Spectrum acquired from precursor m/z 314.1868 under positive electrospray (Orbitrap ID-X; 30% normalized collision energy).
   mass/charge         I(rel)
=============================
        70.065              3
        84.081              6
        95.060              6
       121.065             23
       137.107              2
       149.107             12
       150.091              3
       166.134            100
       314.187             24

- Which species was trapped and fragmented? [M+H]+
- What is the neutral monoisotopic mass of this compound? 313.1790
- what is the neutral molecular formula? C18H23N3O2
- Which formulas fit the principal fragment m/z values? 166.134 C9H16N3+; 149.107 C9H13N2+; 121.065 C8H9O+
- Which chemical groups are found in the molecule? amide; methoxy; benzene ring; piperidine; pyrazole
- Structural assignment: COc1ccc(CC(=O)N2CCCC(c3cnn(C)c3)C2)cc1
